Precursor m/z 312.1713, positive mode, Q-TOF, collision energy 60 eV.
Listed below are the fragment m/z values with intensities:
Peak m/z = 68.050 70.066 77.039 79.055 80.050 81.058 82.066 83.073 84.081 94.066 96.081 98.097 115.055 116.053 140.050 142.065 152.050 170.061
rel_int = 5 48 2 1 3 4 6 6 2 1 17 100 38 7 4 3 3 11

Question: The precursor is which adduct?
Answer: [M+H]+
Question: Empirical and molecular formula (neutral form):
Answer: C18H21N3O2
Question: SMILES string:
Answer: CN1CCCC(NC(=O)c2ccc(Oc3ccccc3)cn2)C1
Question: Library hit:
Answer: N-(1-methylpiperidin-3-yl)-5-phenoxypyridine-2-carboxamide
